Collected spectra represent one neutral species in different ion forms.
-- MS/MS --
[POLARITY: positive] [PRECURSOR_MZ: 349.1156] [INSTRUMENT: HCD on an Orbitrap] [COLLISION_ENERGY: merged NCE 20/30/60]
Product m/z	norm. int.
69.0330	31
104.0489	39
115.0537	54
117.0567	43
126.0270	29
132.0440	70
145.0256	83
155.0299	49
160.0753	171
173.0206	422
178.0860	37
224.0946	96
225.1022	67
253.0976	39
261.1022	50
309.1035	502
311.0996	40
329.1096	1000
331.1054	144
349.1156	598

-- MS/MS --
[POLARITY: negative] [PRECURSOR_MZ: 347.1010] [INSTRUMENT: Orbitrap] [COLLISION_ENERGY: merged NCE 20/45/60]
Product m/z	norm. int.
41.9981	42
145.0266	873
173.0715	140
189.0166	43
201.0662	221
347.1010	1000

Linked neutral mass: 348.1083 from 349.1156 as [M+H]+, 348.1083 from 347.1010 as [M-H]-
{"formula": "C18H15F3N2O2", "fragments": "from the [M-H]- precursor, 201.0662 C11H9N2O2-; 173.0715 C10H9N2O-; 145.0266 C7H4F3-; 41.9981 CNO-", "smiles": "O=C(Nc1cccc(N2CCCC2=O)c1)c1ccc(C(F)(F)F)cc1"}
